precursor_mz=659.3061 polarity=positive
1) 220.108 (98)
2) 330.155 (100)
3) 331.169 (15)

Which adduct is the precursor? [2M+H]+. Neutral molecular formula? C16H19N5O3. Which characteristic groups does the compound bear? amide, tertiary amine, pyridine, piperazine. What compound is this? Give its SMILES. CN1CCN(C(=O)c2ccc(O)nc2)CC1c1nc(C2CC2)no1. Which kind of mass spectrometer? Bruker timsTOF Pro 2. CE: 20 eV. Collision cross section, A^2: 249.5.
